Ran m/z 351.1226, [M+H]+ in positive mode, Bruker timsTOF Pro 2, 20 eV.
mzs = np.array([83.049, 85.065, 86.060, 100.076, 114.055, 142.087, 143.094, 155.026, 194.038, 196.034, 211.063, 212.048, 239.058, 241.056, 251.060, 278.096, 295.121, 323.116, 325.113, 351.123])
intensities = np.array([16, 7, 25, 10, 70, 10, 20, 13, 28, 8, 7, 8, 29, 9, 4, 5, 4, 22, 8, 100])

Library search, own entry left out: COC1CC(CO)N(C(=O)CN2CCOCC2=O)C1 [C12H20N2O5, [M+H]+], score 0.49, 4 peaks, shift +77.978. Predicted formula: C16H19ClN4O3. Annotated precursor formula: C16H20ClN4O3+. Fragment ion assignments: 142.087 C7H12NO2+; 114.055 C5H8NO2+; 100.076 C5H10NO+; 86.060 C4H8NO+; 83.049 C5H7O+. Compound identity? 2-[4-(4-chloro-3-methoxyphenyl)-1H-1,2,3-triazol-1-yl]-N-(oxan-4-yl)acetamide. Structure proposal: COc1cc(-c2cn(CC(=O)NC3CCOCC3)nn2)ccc1Cl.
